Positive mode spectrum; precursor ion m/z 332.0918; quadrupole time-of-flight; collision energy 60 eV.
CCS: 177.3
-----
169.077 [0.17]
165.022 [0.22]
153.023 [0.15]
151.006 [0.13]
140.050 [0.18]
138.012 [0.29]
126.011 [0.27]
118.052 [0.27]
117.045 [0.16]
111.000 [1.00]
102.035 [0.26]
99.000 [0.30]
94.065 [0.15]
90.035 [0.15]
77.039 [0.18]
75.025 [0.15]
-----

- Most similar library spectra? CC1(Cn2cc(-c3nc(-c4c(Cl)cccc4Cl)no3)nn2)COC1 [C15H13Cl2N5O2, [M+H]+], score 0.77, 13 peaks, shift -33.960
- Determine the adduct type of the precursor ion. [M+H]+
- Based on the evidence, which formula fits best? C15H14ClN5O2
- Fragment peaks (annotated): 118.052 C7H6N2+; 117.045 C7H5N2+; 111.000 C6H4Cl+; 77.039 C6H5+; 75.025 C6H3+
- Diagnostic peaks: 77.039 = phenyl
- Compound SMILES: CC1(Cn2cc(-c3nc(-c4ccccc4Cl)no3)nn2)COC1
